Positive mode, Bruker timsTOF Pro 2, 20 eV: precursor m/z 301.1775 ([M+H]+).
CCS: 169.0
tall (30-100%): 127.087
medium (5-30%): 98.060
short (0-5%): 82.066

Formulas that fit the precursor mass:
C15H20N6O (+1.2 ppm), C14H25ClN4O (-4.9 ppm), C12H26F2N2O2S (+6.4 ppm), C11H26ClFN4O2 (-8.7 ppm); 21 CHNOPSFCl formulas within 10 ppm
Which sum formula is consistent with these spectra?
C15H20N6O
Can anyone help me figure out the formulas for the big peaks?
127.087 C6H11N2O+, 98.060 C5H8NO+
The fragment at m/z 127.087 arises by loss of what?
C9H10N4
Q: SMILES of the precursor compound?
Cc1cccc(C)c1-n1nnnc1CN1CCC(C(N)=O)C1
